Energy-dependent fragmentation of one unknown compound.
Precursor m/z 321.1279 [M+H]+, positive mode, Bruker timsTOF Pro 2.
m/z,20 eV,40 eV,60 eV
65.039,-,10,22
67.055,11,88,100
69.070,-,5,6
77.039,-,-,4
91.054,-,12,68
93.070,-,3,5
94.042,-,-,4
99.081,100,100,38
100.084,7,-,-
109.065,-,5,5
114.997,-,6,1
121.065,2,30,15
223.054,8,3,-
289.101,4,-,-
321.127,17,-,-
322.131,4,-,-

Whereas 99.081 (C6H11O+) is the most intense fragment under gentle conditions, 67.055 (C5H7+) prevails under harsh ones.
Major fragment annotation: 121.065 C8H9O+; 99.081 C6H11O+; 91.054 C7H7+; 67.055 C5H7+; 65.039 C5H5+
From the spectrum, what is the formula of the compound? C16H20N2O3S
Write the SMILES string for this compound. c1(OC)ccccc1Cc1nnc(SC2CCCC2OC)o1
